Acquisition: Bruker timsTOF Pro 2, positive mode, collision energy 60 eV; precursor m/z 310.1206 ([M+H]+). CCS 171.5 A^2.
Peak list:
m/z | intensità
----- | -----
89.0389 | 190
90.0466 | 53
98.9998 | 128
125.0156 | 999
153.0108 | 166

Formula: C16H20ClNO3
Give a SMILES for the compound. c1c(Cl)cc(C)cc1C(=O)N1CCCC(CCC(=O)O)C1
Common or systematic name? 3-[1-(3-chloro-5-methylbenzoyl)piperidin-3-yl]propanoic acid
